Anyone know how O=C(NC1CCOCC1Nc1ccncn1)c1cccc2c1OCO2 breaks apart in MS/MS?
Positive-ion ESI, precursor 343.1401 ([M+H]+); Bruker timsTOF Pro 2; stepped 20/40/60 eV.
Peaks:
{"peaks": [[83.050,5],[95.061,2],[96.056,13],[108.056,9],[121.029,3],[122.072,4],[148.088,4],[149.024,63],[150.067,4],[160.087,2],[178.098,18],[325.130,11],[343.142,100]]}
Collision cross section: 184.8
